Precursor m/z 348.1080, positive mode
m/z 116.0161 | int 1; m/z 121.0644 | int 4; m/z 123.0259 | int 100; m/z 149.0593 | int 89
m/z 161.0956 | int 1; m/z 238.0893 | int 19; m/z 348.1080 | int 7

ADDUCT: [M+H]+
NEUTRAL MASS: 347.1014
CANDIDATE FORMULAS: C18H21NO2S2 (-1.9 ppm), C12H18ClN5O5 (+3.1 ppm), C10H15ClFN9O2 (-4.0 ppm); 41 CHNOPSFCl formulas within 5 ppm
FORMULA: C18H21NO2S2
RDBE: 9
SMILES: CCOc1ccccc1C(=O)N1CCSC(c2cccs2)CC1
INSTRUMENT: Orbitrap ID-X
COLLISION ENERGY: NCE 20%
